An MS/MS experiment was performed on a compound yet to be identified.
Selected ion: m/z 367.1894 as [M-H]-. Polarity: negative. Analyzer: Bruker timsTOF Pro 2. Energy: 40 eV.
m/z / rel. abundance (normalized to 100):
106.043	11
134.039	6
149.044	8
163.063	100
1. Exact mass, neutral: 368.1961
2. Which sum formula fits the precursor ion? C19H23N6O2-
3. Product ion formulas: 163.063 C7H7N4O-
4. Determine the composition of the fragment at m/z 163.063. C7H7N4O-
5. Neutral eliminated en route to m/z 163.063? C12H16N2O
6. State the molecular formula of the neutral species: C19H24N6O2
7. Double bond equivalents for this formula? 11
8. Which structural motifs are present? amide; aniline nitrogen; benzene ring; pyrazole; pyrimidine
9. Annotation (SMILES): CCN(CCNC(=O)Cn1cnc2c(cnn2C)c1=O)c1ccccc1C
10. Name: N-{2-[ethyl(2-methylphenyl)amino]ethyl}-2-{1-methyl-4-oxo-1H,4H,5H-pyrazolo[3,4-d]pyrimidin-5-yl}acetamide
